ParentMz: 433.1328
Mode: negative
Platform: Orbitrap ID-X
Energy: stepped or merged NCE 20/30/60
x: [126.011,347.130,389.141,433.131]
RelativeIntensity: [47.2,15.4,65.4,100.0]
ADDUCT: [M-H]-
NEUTRAL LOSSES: CO2 (carbon dioxide) to 389.141
FORMULA: C25H23ClN2O3
GROUPS: carboxylic acid, amide, aniline nitrogen, benzene ring, aryl chloride
SMILES: N1(C(C)=O)c2ccc(-c3ccc(C(=O)O)cc3)cc2C(Nc2ccc(Cl)cc2)CC1C
